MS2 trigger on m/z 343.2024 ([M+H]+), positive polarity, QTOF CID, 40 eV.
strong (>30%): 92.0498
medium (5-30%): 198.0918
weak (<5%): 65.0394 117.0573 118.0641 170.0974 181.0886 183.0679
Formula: C20H26N2O3
Precursor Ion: C20H27N2O3+
Fragments: 198.0918 C13H12NO+, 170.0974 C12H12N+, 92.0498 C6H6N+
Smiles: c1ccc(COc2ccc(CN3CC(OC)CC3COC)cc2)nc1
